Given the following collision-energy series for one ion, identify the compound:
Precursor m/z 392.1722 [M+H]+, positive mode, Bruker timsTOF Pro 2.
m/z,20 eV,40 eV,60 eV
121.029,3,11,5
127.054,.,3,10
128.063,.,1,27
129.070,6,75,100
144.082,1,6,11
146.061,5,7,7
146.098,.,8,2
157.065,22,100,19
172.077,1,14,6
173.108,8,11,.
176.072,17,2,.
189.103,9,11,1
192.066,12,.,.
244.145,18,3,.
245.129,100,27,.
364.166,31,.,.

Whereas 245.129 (C14H17N2O2+) is the most intense fragment under gentle conditions, 129.070 (C10H9+) prevails under harsh ones.
FRAGMENTS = 245.129 C14H17N2O2+; 189.103 C11H13N2O+; 173.108 C11H13N2+; 172.077 C11H10NO+; 157.065 C11H9O+; 144.082 C10H10N+; 129.070 C10H9+; 128.063 C10H8+
FORMULA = C21H21N5O3
SMILES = NC(=O)Cc1cccc2c1CCN(C(=O)CCn1nnc3ccccc3c1=O)C2
